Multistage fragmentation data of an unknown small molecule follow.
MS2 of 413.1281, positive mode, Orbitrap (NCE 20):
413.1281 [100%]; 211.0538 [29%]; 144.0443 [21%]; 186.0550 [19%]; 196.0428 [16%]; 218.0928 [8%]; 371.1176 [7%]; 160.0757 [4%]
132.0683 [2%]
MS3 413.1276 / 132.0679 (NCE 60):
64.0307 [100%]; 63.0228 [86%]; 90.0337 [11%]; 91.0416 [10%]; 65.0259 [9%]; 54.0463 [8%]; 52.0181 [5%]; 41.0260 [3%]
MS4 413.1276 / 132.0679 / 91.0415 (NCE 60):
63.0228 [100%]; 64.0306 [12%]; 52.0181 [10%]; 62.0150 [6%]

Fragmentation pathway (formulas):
C20H21N4O4S+, minus C12H13N2O4S gives C8H8N2+, minus C2H3N gives C6H5N+
1. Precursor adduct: [M+H]+
2. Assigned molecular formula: C20H20N4O4S
3. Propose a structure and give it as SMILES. CC(=NNC(=O)c1c(-c2ccccc2)noc1C)c1ccc(NS(C)(=O)=O)cc1
